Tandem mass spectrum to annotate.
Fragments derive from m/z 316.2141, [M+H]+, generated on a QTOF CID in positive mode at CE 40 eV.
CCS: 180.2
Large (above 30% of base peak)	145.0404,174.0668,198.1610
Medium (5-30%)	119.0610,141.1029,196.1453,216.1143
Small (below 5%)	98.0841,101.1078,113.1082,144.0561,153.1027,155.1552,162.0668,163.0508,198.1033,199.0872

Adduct [M+H]+ -> M = 316.2141 - 1.0073 = 315.2068 Da
10 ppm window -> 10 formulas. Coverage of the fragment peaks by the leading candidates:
C14H26FN5O2 -0.7 ppm, 54%
C15H30N3O2P -2.3 ppm, 54%
C17H25N5O +2.9 ppm, 100%
C16H30ClN3O -2.9 ppm, 54%
C14H29N5OS -7.8 ppm, 54%
Top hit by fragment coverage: C17H25N5O [+2.9 ppm, RDBE 8]
Consistent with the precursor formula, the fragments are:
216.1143 C12H14N3O+, loss of C5H12N2
198.1610 C10H20N3O+, loss of C7H6N2
196.1453 C10H18N3O+, loss of C7H8N2
174.0668 C9H8N3O+, loss of C8H18N2
145.0404 C8H5N2O+, loss of C9H21N3
141.1029 C7H13N2O+, loss of C10H13N3
119.0610 C7H7N2+, loss of C10H19N3O
101.1078 C5H13N2+, loss of C12H13N3O
98.0841 C5H10N2+, loss of C12H16N3O
Interpreted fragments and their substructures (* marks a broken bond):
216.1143 *CC(C)CNC(=O)c1nc2ccccc2[nH]1
198.1610 *C(=O)NCC(C)CN1CCN(C)CC1
196.1453 *C(=O)NCC(C)CN1CCN(C)CC1
174.0668 *CNC(=O)c1nc2ccccc2[nH]1
The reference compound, CC(CNC(=O)c1nc2ccccc2[nH]1)CN1CCN(C)CC1, has the formula C17H25N5O.
